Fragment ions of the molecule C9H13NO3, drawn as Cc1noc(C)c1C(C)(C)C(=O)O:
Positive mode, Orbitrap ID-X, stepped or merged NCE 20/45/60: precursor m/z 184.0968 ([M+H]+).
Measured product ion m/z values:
strong (>30%): 184.097 [C9H14NO3+]
medium (5-30%): 42.034 43.018 [C2H3O+] 96.080 [C6H10N+] 124.075 [C7H10NO+]
weak (<5%): 55.054 [C4H7+] 79.054 81.057 82.065
